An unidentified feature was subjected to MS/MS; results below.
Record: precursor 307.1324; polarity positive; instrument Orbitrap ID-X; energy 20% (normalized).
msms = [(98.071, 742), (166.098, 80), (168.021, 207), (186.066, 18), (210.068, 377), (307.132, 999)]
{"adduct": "[M+H]+", "neutral_mass": "306.1247", "precursor_ion": "C15H20ClN4O+", "fragments": "210.068 C11H13ClNO+, 168.021 C8H7ClNO+, 166.098 C8H12N3O+, 98.071 C4H8N3+", "formula": "C15H19ClN4O", "rdbe": "8", "groups": "amide, benzene ring, aryl chloride", "smiles": "Cc1nc(C)n(C(C)CC(=O)Nc2cc(Cl)ccc2C)n1"}
